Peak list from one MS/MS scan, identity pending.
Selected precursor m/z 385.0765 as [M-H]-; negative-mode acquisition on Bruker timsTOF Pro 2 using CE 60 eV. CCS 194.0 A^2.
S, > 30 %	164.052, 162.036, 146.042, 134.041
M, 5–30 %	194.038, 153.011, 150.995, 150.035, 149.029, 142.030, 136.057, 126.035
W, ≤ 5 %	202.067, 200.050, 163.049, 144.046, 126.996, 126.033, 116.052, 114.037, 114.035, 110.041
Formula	C20H16ClFN2O3
Smiles	CC(NC(=O)C1CC(=O)Nc2cc(F)ccc21)c1cc2cc(Cl)ccc2o1
